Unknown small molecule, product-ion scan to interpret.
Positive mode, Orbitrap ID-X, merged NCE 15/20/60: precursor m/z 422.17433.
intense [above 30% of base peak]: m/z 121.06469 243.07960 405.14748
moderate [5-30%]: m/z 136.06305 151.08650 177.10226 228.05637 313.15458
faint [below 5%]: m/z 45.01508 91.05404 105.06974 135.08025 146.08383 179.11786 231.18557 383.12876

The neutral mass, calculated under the [M+NH4]+ assumption, is 422.17433 - 18.0338 = 404.1405 Da.
Formula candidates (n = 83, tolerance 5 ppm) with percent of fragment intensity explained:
C20H24N2O5S -0.2 ppm, 99%
C18H18F2N6O3 -0.8 ppm, 99%
C15H25ClN6O3S +1.9 ppm, 99%
C19H22FN4O3P -2.1 ppm, 99%
Both C20H24N2O5S and C18H18F2N6O3 account for the product ions equally. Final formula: C20H24N2O5S (-0.2 ppm, RDBE 10).
The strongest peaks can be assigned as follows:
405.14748 C20H25N2O5S+, loss of ammonia from the adduct (H3N)
313.15458 C18H21N2O3+, loss of C2H7NO2S
243.07960 C10H15N2O3S+, loss of C10H13NO2
151.08650 C8H11N2O+, loss of C12H17NO4S
121.06469 C8H9O+, loss of C12H19N3O4S; methoxybenzyl
Matched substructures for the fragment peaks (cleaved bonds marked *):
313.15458 *CN(*)c1ccc(OC)c(NC(=O)CCc2ccc(OC)cc2)c1
243.07960 *Nc1cc(N2CCCS2(=O)=O)ccc1OC
121.06469 *Cc1ccc(OC)cc1
All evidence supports C20H24N2O5S with the connectivity COc1ccc(CCC(=O)Nc2cc(N3CCCS3(=O)=O)ccc2OC)cc1.
